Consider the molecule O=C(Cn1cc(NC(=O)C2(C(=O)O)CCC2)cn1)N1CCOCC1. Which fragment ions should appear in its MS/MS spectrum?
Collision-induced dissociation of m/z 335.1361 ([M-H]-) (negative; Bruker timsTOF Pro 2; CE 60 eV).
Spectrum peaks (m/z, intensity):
81.034 38 C5H5O-
94.031 4 C5H4NO-
94.041 10 C4H4N3-
95.025 9 C4H3N2O-
97.066 4 C6H9O-
98.062 72 C5H8NO-
108.021 100 C4H2N3O-
121.040 5 C6H5N2O-
122.036 3 C5H4N3O-
123.056 5
124.076 5
135.043 3
148.052 14 C7H6N3O-
149.071 7 C8H9N2O-
151.087 7
176.083 5 C9H10N3O-
CCS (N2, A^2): 184.5
